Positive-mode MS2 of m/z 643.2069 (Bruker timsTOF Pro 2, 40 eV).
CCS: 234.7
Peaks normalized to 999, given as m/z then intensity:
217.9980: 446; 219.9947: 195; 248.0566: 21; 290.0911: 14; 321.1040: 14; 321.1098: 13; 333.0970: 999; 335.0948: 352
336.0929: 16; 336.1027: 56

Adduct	[2M+Na]+
Formula	C15H19ClN2O3
Smiles	Cc1cc2c(cc1Cl)C1CC(C)(O2)N(CCCO)C(=O)N1
